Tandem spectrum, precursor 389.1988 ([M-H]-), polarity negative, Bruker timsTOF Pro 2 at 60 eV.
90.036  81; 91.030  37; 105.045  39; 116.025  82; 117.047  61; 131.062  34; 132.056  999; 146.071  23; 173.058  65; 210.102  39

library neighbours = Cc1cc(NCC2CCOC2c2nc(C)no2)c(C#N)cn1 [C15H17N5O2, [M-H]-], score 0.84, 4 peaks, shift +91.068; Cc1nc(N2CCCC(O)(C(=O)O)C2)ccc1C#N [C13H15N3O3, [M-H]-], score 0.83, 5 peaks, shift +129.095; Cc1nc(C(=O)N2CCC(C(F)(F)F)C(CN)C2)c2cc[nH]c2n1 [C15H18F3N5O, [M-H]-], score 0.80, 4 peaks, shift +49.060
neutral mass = 390.2056
candidate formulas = C23H26N4O2 (+1.3 ppm), C20H32F2O3S (+5.3 ppm), C14H29F3N4O5 (-7.5 ppm), C21H25F3N4 (+7.5 ppm), C11H23F5N10 (+8.6 ppm); 76 CHNOPSFCl formulas within 10 ppm
formula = C23H26N4O2
precursor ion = C23H25N4O2-
smiles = Cc1ccc(C#N)c(NC2CCOC2C2CCN(C(=O)c3ccccc3)CC2)n1
name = rac-2-{[(2R,3S)-2-(1-benzoylpiperidin-4-yl)oxolan-3-yl]amino}-6-methylpyridine-3-carbonitrile
